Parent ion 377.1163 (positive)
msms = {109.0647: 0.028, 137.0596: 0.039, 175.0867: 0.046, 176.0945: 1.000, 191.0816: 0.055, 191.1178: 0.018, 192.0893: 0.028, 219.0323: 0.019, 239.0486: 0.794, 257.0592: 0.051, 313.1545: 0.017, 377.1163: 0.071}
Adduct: [M+H]+
Candidate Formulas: C18H20N2O5S (-0.7 ppm), C9H19F3N8OS2 (+4.0 ppm), C13H15F3N6O4 (-4.4 ppm); 67 CHNOPSFCl formulas within 5 ppm
Formula: C18H20N2O5S
Fragments: 239.0486 C10H11N2O3S+; 176.0945 C10H12N2O+; 175.0867 C10H11N2O+; 137.0596 C8H9O2+
Smiles: COc1ccc(OC)c(S(=O)(=O)Nc2cccc(N3CCCC3=O)c2)c1
Instrument: Orbitrap ID-X
Collision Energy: 20% (normalized)
